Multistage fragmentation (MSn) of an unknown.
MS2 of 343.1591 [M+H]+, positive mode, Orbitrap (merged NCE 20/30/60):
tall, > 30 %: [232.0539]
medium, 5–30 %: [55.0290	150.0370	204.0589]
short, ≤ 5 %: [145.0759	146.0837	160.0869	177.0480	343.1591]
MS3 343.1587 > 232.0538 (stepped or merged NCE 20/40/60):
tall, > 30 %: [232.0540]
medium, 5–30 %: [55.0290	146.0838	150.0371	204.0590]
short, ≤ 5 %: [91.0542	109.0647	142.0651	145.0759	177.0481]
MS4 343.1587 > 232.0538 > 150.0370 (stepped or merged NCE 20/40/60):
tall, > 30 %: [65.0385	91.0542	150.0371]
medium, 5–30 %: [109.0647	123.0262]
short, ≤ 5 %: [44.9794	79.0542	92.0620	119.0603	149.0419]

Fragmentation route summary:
C18H23N4OS+ -(C7H13N)-> C11H10N3OS+ -(C3H2N2O)-> C8H8NS+
{"formula": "C18H22N4OS", "smiles": "Cc1ccc(-n2cnnc2SCC(=O)N2CCC(C3CC3)C2)cc1"}
